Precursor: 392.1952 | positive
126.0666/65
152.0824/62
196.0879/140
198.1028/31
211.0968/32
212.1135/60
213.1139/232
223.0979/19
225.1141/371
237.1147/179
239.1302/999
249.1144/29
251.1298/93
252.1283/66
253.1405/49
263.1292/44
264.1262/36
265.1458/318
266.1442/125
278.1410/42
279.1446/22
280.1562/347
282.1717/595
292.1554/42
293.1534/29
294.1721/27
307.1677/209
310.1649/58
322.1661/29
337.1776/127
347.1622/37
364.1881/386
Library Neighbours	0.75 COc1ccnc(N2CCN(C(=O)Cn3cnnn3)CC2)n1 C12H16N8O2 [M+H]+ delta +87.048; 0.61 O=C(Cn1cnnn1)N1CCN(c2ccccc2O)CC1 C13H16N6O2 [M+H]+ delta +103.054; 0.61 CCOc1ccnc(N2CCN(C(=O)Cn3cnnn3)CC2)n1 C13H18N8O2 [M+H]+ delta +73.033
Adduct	[M+H]+
Formula	C19H21N9O
Groups	amide, pyridine, piperazine, pyrimidine
Smiles	c12c(nc(-c3cccnc3)nc1N1CCN(C(=O)Cn3cnnn3)CC1)CCC2
Instrument	Bruker timsTOF Pro 2
Collision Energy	40 eV
Ccs	186.6
